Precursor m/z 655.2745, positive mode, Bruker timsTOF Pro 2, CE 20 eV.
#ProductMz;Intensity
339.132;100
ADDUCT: [2M+Na]+
FORMULA: C17H20N2O4
PRECURSOR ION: C34H40N4NaO8+
FRAGMENTS: 339.132 C17H20N2NaO4+
RDBE: 9
